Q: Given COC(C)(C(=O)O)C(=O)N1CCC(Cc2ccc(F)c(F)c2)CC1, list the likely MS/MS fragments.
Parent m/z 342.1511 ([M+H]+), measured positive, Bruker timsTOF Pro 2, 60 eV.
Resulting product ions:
84.082(13)  126.092(8)  127.036(100)  133.046(6)  153.052(15)  167.067(7)  210.110(7)  268.152(14)
